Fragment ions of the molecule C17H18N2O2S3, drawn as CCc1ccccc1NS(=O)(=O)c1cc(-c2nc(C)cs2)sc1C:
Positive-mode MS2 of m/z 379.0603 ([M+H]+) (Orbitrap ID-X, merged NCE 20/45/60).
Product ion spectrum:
Large: 195.0169 [C9H9NS2+], 379.0599 [C17H19N2O2S3+]
Medium: 106.0648 [C7H8N+], 120.0803 [C8H10N+], 121.0882 [C8H11N+], 149.0291 [C8H7NS+], 150.0369 [C8H8NS+], 179.9935 [C8H6NS2+], 194.0091 [C9H8NS2+]
Small: 162.0367, 181.0189, 183.9883, 210.0046
